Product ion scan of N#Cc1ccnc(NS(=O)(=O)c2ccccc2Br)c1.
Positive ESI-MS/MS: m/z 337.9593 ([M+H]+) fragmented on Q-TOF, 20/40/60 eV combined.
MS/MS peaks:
74.016;0.03 "C6H2+",75.023;0.11 "C6H3+",76.031;0.17 "C6H4+",92.037;0.44 "C5H4N2+",118.041;0.08 "C6H4N3+",119.048;0.35,154.950;1.00 "C6H4Br+",182.002;0.04 "C6H4N3O2S+",182.956;0.13,193.064;0.37,218.912;0.31 "C6H4BrO2S+",241.030;0.03 "C12H7N3OS+",337.960;0.56 "C12H9BrN3O2S+"
CCS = 163.1
